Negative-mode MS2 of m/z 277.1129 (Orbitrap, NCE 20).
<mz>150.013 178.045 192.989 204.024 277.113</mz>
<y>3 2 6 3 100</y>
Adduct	[M-H]-
Formula	C13H18N4OS
Smiles	CC(Nc1ncnc2ccsc12)C(=O)NC(C)(C)C
